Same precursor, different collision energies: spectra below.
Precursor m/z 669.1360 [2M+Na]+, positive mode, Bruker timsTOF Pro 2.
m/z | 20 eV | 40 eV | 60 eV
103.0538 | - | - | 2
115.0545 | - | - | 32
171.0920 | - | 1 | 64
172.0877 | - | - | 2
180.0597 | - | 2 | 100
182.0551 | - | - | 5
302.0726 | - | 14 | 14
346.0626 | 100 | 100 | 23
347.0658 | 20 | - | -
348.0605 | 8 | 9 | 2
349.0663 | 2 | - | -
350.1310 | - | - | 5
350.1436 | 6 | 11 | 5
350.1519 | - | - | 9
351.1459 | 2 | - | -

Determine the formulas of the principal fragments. 302.0726 C16H13N3NaS+; 180.0597 C8H10N3S+; 115.0545 C9H7+
Candidate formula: C17H13N3O2S
Which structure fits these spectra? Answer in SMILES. Cn1cc(-c2nc(C(=O)OCC#Cc3ccccc3)cs2)cn1
Molecule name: 3-phenylprop-2-yn-1-yl 2-(1-methyl-1H-pyrazol-4-yl)-1,3-thiazole-4-carboxylate
